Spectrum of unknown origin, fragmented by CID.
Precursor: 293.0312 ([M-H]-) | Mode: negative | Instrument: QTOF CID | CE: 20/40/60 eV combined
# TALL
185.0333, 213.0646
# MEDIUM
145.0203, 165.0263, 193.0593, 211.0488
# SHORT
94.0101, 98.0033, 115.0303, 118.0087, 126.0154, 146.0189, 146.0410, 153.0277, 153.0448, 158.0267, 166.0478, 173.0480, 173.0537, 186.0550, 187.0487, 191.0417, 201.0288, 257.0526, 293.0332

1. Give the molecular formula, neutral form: C11H10ClF3N2O2
2. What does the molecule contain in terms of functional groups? carboxylic acid; aniline nitrogen; pyridine; pyrrolidine; trifluoromethyl; aryl chloride
3. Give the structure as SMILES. O=C(O)C1CCCN1c1ncc(C(F)(F)F)cc1Cl
